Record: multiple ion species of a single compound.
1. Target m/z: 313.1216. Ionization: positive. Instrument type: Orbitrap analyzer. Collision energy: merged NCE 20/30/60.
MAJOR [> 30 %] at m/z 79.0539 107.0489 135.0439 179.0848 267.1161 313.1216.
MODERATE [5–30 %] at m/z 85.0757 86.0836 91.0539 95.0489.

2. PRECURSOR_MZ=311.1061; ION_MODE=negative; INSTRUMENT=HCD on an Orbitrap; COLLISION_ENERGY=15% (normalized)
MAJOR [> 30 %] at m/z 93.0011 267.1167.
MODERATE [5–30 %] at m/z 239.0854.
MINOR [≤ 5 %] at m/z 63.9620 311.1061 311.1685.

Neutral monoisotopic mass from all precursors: 312.1143 from 313.1216 as [M+H]+; 312.1134 from 311.1061 as [M-H]-.
1. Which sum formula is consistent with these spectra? C14H20N2O4S
2. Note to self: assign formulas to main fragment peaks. from the [M+H]+ precursor, 267.1161 C13H19N2O2S+; 179.0848 C6H15N2O2S+; 135.0439 C8H7O2+; 107.0489 C7H7O+; 79.0539 C6H7+
3. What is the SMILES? CCS(=O)(=O)N1CCN(C(C(=O)O)c2ccccc2)CC1
